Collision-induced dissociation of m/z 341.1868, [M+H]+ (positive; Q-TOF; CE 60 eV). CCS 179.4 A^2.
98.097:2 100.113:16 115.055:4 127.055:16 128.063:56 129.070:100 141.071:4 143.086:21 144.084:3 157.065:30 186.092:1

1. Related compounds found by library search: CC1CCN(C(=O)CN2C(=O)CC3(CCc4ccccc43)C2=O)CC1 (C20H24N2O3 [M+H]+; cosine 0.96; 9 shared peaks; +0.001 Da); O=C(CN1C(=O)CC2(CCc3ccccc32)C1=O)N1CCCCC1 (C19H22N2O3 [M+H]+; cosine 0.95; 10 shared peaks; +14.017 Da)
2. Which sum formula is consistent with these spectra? C20H24N2O3
3. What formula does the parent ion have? C20H25N2O3+
4. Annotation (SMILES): O=C(CN1C(=O)CC2(CCc3ccccc32)C1=O)N1CCCCCC1
